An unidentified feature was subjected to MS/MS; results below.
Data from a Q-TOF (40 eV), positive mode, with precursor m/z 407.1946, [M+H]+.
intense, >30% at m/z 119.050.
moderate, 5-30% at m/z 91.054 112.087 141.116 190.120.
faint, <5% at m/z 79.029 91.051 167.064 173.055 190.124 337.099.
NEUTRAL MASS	406.1868
PRECURSOR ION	C22H26F3N2O2+
FRAGMENTS	119.050 C8H7O+, 112.087 C7H12O+, 91.054 C7H7+
DIAGNOSTIC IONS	91.054 = benzyl/tropylium
FORMULA	C22H25F3N2O2
RDBE	10
GROUPS	amide; benzene ring; trifluoromethyl
SMILES	Cc1ccccc1C(=O)NC(C(=O)NC(C)c1ccc(C(F)(F)F)cc1)C(C)C
